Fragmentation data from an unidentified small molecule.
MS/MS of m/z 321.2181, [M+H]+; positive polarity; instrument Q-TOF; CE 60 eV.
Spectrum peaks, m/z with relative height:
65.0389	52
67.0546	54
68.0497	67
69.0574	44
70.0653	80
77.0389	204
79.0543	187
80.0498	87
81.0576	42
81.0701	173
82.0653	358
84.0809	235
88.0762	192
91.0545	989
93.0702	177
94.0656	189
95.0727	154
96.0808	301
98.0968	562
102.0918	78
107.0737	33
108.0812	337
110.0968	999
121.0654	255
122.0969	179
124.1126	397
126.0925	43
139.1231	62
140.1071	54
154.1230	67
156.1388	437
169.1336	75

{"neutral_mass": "320.2100", "precursor_ion": "C18H29N2O3+", "fragments": "156.1388 C9H18NO+; 124.1126 C8H14N+; 110.0968 C7H12N+; 108.0812 C7H10N+; 98.0968 C6H12N+; 96.0808 C6H10N+; 91.0545 C7H7+; 82.0653 C5H8N+", "diagnostic_ions": "84.0809 = tetrahydropyridinium (piperidine type); 77.0389 = phenyl", "formula": "C18H28N2O3", "rdbe": "6", "groups": "amide, methoxy, tertiary amine, benzene ring, piperidine", "smiles": "COCCN1CCC(CNC(=O)COc2cccc(C)c2)CC1"}
